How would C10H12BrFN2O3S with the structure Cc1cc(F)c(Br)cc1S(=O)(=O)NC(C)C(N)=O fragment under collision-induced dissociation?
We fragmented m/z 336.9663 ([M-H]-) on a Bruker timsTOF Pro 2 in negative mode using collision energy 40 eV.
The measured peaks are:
mz,intensity,formula
265.929,100,C7H6BrFNO2S-
78.919,75,Br-
186.956,40,C7H5BrF-
250.918,39,
336.967,8,C10H11BrFN2O3S-
291.945,5,C9H8BrFNO2S-
273.003,3,
87.056,2,C3H7N2O-
CCS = 159.8
